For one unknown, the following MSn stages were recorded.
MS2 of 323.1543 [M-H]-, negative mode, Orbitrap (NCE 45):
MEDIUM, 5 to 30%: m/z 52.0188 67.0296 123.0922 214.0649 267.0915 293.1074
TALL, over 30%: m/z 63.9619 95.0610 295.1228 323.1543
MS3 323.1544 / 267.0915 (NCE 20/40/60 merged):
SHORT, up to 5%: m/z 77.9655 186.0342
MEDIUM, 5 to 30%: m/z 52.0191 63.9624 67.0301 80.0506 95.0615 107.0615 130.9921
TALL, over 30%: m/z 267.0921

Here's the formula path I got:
C15H23N4O2S-, minus C4H8 gives C11H15N4O2S-
Question: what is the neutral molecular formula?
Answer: C15H24N4O2S
Question: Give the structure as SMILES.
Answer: O=S(=O)(NC1CCNC12CCC2)c1ccnn1CC1CCC1
